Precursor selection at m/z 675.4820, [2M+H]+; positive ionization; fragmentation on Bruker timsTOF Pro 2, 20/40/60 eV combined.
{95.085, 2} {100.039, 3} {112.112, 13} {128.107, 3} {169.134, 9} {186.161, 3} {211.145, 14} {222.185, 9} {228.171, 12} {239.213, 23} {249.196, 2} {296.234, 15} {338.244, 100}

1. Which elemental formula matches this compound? C18H31N3O3
2. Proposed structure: CC(=O)NCC(=O)NCC1CCC(NC(=O)CC2CCCC2)CC1
